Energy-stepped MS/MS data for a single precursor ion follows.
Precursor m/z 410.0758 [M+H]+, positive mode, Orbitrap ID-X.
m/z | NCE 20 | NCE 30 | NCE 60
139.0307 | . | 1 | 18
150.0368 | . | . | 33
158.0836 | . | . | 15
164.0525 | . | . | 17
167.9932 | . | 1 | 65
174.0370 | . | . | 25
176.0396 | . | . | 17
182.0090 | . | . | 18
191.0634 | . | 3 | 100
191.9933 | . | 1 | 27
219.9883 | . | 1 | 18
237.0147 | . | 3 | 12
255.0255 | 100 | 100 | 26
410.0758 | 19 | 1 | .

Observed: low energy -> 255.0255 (C10H11N2O2S2+) base peak; high energy -> 191.0634 (C10H11N2S+) base peak.
{"fragments": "255.0255 C10H11N2O2S2+, 237.0147 C10H9N2OS2+, 191.0634 C10H11N2S+, 176.0396 C9H8N2S+, 174.0370 C10H8NS+, 167.9932 C7H6NS2+, 139.0307 C8H8Cl+", "formula": "C18H20ClN3O2S2", "smiles": "Cc1cc(-c2c(C)sc(C)c2S(=O)(=O)NCCc2ccc(Cl)cc2)n[nH]1", "name": "N-[2-(4-CHLOROPHENYL)ETHYL]-2,5-DIMETHYL-4-(3-METHYL-1H-PYRAZOL-5-YL)THIOPHENE-3-SULFONAMIDE"}
